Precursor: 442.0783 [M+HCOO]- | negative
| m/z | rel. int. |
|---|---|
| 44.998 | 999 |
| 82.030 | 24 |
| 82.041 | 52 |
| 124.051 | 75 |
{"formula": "C18H15ClF3N3O2", "class": "Benzene and substituted derivatives / Diphenylethers", "groups": "alcohol; benzene ring; trifluoromethyl; aryl chloride", "smiles": "n1cnn(CC(C)(O)c2ccc(Oc3ccc(Cl)cc3)cc2C(F)(F)F)c1", "name": "Mefentrifluconazole", "instrument": "Orbitrap ID-X", "collision_energy": "NCE 60"}
